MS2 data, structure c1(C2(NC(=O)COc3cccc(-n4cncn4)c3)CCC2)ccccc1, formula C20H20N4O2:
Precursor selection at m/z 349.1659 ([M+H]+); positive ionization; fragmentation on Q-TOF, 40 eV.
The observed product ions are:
91.0544: 63, 103.0545: 26, 120.0808: 27, 131.0860: 51, 132.0812: 37, 146.0698: 16, 147.0558: 21, 161.0589: 38, 162.0667: 63, 174.0668: 57, 219.0884: 31, 321.1353: 100
CCS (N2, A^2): 176.7
